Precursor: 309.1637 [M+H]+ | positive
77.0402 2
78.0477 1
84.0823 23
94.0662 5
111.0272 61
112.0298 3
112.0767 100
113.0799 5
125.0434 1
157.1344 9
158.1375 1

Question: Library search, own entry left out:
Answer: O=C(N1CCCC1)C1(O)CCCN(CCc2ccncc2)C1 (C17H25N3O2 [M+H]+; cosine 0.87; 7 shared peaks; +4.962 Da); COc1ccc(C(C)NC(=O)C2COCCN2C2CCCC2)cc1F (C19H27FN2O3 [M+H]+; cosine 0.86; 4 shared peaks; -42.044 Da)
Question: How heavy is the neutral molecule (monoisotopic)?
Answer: 308.1558
Question: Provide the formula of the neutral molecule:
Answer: C16H24N2O2S
Question: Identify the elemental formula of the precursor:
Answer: C16H25N2O2S+
Question: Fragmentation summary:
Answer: 157.1344 C8H17N2O+; 112.0767 C6H10NO+; 111.0272 C6H7S+; 94.0662 C6H8N+; 84.0823 C5H10N+
Question: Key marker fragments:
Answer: 84.0823 = tetrahydropyridinium (piperidine type)
Question: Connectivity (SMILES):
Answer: Cc1ccc(CCC(=O)N2CCC(C(=O)N(C)C)CC2)s1
Question: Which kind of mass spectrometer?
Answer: Bruker timsTOF Pro 2
Question: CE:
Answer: 40 eV
Question: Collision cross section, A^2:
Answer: 172.9
